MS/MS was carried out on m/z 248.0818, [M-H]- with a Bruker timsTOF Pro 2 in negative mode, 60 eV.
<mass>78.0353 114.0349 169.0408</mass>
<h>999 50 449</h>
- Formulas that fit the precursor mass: C7H12F5N3O (-3.9 ppm), C15H11N3O (-4.6 ppm), C8H16N3O4P (+5.0 ppm), C5H14F3N5OS (+7.9 ppm), C12H12FN3O2 (-9.1 ppm); 12 CHNOPSFCl formulas within 10 ppm
- Molecular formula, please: C15H11N3O
- Structure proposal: c1ccc2c(NC(=O)c3cccnc3)cccc2n1
